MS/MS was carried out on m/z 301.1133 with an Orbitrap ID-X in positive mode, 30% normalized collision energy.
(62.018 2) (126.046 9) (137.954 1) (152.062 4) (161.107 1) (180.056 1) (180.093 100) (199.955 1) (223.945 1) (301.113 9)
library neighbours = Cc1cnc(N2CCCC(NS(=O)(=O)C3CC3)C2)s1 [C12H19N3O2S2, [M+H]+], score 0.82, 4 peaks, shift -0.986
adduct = [M+H]+
formula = C12H17FN4O2S
precursor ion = C12H18FN4O2S+
fragments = 180.093 C9H11FN3+, 152.062 C7H7FN3+, 126.046 C5H5FN3+
rdbe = 6
name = N-[1-(5-fluoropyrimidin-2-yl)piperidin-3-yl]cyclopropanesulfonamide
smiles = O=S(=O)(NC1CCCN(c2ncc(F)cn2)C1)C1CC1
